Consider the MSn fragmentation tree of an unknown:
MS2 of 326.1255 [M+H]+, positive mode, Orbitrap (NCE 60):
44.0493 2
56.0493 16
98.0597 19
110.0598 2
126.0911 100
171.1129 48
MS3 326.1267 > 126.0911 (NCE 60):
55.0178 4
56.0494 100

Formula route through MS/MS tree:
C15H21ClN3O3+ -(C8H9ClN2O2)-> C7H12NO+
FORMULA: C15H20ClN3O3
SMILES: CC(C(=O)Nc1ccccc1Cl)N1CCC(O)(C(N)=O)CC1
